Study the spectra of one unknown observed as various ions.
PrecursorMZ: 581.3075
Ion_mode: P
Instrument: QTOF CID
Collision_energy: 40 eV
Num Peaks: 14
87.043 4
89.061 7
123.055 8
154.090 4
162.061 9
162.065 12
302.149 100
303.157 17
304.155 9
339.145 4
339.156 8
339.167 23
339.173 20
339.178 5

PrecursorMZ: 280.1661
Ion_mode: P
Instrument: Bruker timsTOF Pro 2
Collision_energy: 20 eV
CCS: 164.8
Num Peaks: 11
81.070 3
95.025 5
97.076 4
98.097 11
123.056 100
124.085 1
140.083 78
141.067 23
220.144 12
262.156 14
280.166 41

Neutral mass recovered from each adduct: 279.1591 from 581.3075 as [2M+Na]+, 279.1588 from 280.1661 as [M+H]+.
Suggest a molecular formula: C14H21N3O3. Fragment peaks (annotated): from the [M+H]+ precursor, 262.156 C14H20N3O2+, 220.144 C12H18N3O+, 140.083 C6H10N3O+, 123.056 C6H7N2O+, 98.097 C6H12N+. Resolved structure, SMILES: CCn1cc(C(=O)NC2(CC(=O)O)CCCCC2)cn1.
